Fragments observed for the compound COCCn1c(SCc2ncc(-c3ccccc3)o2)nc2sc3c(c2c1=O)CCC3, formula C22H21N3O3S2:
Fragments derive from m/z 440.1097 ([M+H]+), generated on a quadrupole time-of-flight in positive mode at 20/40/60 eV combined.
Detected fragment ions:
MAJOR (30-100%)	103.055	158.061 [C10H8NO+]
MODERATE (5-30%)	105.034	440.111 [C22H22N3O3S2+]
MINOR (0-5%)	77.039 [C6H5+]
